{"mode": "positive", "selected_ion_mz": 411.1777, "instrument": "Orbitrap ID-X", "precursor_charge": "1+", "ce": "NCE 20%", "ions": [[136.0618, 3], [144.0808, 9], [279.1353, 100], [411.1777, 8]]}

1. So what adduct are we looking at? [M+H]+
2. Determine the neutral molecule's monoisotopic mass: 410.1703
3. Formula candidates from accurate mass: C20H22N6O4 (+0.4 ppm), C19H35ClO3S2 (-2.9 ppm), C11H28ClFN6O7 (+3.0 ppm), C16H29F2N4O2PS (-3.1 ppm); 66 CHNOPSFCl formulas within 5 ppm
4. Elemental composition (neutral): C20H22N6O4
5. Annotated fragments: 279.1353 C15H15N6+, 144.0808 C10H10N+, 136.0618 C5H6N5+
6. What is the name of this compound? A2AR-agonist-1
7. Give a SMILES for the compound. OCC1OC(n2cnc3c(NCCc4c[nH]c5ccccc45)ncnc32)C(O)C1O
